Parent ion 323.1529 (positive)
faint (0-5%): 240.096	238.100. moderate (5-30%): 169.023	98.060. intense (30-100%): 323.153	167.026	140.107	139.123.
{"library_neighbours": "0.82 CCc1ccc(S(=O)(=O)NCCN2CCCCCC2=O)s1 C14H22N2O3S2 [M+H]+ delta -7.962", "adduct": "[M+H]+", "formula": "C17H23ClN2O2", "smiles": "Cc1cc(Cl)c(C(=O)NC(C)CCN2CCCC2=O)cc1C", "instrument": "Bruker timsTOF Pro 2", "collision_energy": "20 eV", "ccs": "178.5"}
